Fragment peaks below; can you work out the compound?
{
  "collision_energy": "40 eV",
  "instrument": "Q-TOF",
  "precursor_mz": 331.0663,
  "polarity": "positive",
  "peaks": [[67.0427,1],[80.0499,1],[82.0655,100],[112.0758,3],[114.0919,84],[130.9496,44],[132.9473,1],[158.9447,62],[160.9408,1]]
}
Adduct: [M+H]+
Formula: C13H19BrN2O3
Smiles: C1C(OC)CN(C)C1C(=O)N(C)Cc1ccc(Br)o1
